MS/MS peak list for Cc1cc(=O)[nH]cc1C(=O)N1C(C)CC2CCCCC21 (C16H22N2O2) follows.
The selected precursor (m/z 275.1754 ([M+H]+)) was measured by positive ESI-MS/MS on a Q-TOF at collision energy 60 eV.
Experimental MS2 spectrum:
| mz | Relative intensity |
| :--- | :--- |
| 65.039 | 8 |
| 79.055 | 24 |
| 80.050 | 61 |
| 81.034 | 10 |
| 81.070 | 47 |
| 92.050 | 14 |
| 108.045 | 100 |
| 136.040 | 77 |
Ion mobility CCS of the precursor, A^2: 169.3
